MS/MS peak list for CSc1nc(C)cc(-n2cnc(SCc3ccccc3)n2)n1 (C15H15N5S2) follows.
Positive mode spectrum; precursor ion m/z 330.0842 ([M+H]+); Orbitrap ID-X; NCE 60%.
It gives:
{"mz_values": [44.979, 65.038, 91.054, 123.026, 139.020, 139.032, 181.054, 192.034], "intensity_values": [13, 4, 100, 10, 3, 14, 6, 2], "ion": ["CHS+", "", "C7H7+", "C7H7S+", "", "C6H7N2S+", "", "C7H6N5S+"]}
